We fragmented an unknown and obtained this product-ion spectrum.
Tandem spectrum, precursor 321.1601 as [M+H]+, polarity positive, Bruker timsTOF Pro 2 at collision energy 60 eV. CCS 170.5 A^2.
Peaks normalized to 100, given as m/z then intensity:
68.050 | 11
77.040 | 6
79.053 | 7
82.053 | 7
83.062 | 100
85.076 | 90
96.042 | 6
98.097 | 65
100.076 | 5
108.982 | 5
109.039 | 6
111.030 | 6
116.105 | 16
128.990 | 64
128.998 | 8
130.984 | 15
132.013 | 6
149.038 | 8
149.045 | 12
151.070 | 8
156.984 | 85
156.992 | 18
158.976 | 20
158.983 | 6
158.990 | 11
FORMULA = C12H24N4O4S
SMILES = CNC(=O)N1CCN(S(=O)(=O)N2CC(C)OC(C)C2)CC1
